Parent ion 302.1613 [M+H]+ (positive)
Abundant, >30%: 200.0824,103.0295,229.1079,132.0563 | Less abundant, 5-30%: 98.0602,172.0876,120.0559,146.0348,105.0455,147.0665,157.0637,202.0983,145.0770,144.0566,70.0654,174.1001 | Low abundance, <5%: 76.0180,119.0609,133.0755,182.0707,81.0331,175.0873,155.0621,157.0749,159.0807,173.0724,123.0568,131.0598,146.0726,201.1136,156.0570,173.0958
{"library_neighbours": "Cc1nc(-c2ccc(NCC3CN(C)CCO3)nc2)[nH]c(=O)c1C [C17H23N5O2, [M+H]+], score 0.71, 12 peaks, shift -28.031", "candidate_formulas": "C15H19N5O2 (+0.5 ppm), C12H20FN5O3 (-3.3 ppm), C9H24ClN5O4 (+7.8 ppm); 23 CHNOPSFCl formulas within 10 ppm", "formula": "C15H19N5O2", "precursor_ion": "C15H20N5O2+", "fragments": "229.1079 C12H13N4O+; 200.0824 C11H10N3O+; 172.0876 C10H10N3+; 132.0563 C7H6N3+; 103.0295 C6H3N2+", "smiles": "CCNC(=O)CNc1ccc(-c2nc(C)c(C)c(=O)[nH]2)cn1", "instrument": "Bruker timsTOF Pro 2", "collision_energy": "60 eV", "ccs": "177.4"}
